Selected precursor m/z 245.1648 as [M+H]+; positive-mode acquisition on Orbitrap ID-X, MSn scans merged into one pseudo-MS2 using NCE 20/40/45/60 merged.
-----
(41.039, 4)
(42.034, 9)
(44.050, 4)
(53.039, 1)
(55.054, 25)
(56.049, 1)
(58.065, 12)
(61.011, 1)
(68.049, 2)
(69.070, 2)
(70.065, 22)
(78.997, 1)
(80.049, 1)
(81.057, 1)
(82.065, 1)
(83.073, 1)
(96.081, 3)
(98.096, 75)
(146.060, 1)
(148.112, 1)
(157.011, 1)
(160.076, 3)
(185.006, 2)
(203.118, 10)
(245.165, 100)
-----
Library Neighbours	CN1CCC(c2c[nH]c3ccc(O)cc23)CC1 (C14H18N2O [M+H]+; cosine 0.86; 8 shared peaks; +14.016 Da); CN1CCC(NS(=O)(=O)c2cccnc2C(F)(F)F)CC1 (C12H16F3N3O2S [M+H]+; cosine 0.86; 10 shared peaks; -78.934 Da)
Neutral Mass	244.1576
Candidate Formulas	C15H20N2O (-0.2 ppm), C12H21FN2O2 (-4.8 ppm)
Formula	C15H20N2O
Class	Alkaloids and derivatives > Lupin alkaloids
Smiles	C=CCCN1CC2CC(C1)c1cccc(=O)n1C2
Name	Rhombifoline
